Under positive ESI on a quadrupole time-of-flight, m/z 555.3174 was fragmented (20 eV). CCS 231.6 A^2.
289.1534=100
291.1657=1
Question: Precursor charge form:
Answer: [2M+Na]+
Question: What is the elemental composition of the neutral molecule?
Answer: C14H22N2O3
Question: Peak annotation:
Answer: 289.1534 C14H22N2NaO3+
